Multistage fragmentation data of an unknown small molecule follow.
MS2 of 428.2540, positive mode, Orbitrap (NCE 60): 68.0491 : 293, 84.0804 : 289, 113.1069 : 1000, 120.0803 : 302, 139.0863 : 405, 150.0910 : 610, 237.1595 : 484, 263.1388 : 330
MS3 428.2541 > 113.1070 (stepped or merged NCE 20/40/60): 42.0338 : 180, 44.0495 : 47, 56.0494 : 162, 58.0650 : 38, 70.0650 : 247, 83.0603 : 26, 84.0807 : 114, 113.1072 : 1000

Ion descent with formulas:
C24H34N3O4+ -(C18H21NO4)-> C6H13N2+
Question: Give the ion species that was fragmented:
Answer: [M+H]+
Question: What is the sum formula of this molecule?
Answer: C24H33N3O4
Question: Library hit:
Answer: EiM08-39186
Question: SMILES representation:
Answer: COc1ccccc1OCCN1CCN(C(=O)CC2(n3cccc3)CCOCC2)CC1
